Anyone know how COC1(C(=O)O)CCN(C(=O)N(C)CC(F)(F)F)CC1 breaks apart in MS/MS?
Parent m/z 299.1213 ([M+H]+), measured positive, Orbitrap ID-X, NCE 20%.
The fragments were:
85.0642   0.026 [C5H9O+]
99.0436   0.029 [C5H7O2+]
110.0596   1.000 [C6H8NO+]
140.0314   0.314 [C4H5F3NO+]
154.0492   0.112 [C7H8NO3+]
156.0650   0.041 [C7H10NO3+]
169.0578   0.058 [C5H8F3N2O+]
186.0757   0.102 [C8H12NO4+]
187.0531   0.034
221.0894   0.470 [C9H12F3N2O+]
237.0839   0.023 [C9H12F3N2O2+]
249.0844   0.091 [C10H12F3N2O2+]
253.1154   0.038 [C10H16F3N2O2+]
267.0947   0.358 [C10H14F3N2O3+]
